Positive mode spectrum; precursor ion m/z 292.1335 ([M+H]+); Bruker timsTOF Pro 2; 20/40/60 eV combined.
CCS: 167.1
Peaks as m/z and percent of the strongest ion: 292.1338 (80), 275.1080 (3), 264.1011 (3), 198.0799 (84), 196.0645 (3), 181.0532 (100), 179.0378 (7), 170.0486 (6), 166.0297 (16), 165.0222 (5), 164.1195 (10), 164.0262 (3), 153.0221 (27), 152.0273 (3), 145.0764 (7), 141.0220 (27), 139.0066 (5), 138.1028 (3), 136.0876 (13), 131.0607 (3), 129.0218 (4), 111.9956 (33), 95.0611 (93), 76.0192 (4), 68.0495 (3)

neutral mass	291.1251
precursor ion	C14H19ClN5+
fragments	198.0799 C9H13ClN3+; 181.0532 C9H10ClN2+; 95.0611 C5H7N2+
formula	C14H18ClN5
rdbe	8
groups	secondary amine, aniline nitrogen, pyridine, pyrrolidine, pyrazole, aryl chloride
smiles	Cc1c[nH]nc1CNC1CCN(c2ncccc2Cl)C1
name	1-(3-chloropyridin-2-yl)-N-[(4-methyl-1H-pyrazol-3-yl)methyl]pyrrolidin-3-amine
